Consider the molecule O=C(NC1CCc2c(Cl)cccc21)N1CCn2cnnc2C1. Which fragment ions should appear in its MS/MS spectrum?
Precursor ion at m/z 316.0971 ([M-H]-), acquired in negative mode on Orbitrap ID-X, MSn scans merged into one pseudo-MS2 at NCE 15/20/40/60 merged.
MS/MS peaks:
dominant (over 30%): 81.0331; 123.0675
intermediate (5 to 30%): 41.0144; 68.0253; 82.0410; 316.0967
minor (up to 5%): 96.0565; 234.0705
